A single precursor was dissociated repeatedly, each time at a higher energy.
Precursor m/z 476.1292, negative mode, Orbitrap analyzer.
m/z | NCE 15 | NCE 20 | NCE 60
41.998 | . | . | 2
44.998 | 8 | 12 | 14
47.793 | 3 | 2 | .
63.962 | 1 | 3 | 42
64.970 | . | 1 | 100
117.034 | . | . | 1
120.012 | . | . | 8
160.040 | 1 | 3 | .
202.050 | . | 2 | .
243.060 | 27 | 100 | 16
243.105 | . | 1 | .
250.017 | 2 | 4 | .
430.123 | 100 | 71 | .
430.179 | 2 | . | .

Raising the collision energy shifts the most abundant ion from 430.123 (C21H21FN3O4S-) to 64.970 (HO2S-).
ADDUCT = [M+HCOO]-
FRAGMENTS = 430.123 C21H21FN3O4S-; 64.970 HO2S-; 63.962 O2S-
FORMULA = C21H22FN3O4S
SMILES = O=C(NCCS(=O)(=O)N1CCN(c2ccccc2F)CC1)c1cc2ccccc2o1
